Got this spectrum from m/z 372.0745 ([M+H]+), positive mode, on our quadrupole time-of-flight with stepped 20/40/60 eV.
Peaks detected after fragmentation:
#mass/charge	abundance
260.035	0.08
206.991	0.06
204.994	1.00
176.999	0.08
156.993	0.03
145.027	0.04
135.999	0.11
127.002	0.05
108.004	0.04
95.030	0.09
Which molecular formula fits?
C14H12F3N5O2S
Which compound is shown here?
1-(1-{4-[(trifluoromethyl)sulfanyl]benzoyl}azetidin-3-yl)-1H-1,2,3-triazole-4-carboxamide
Assigned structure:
NC(=O)c1cn(C2CN(C(=O)c3ccc(SC(F)(F)F)cc3)C2)nn1
